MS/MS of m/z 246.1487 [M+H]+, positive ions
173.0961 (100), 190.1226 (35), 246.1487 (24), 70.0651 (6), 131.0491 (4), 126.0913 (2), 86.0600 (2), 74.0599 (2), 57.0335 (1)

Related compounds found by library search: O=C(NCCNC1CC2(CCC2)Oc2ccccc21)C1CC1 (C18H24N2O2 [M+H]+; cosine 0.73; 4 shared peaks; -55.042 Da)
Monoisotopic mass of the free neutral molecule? 245.1416
Proposed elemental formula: C15H19NO2
Which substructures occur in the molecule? amide, benzene ring
Which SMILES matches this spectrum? CCC(=O)NCC1CC1c1cccc2c1CCO2
Give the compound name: Tasimelteon
MS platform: Orbitrap ID-X
Collision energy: 15% (normalized)
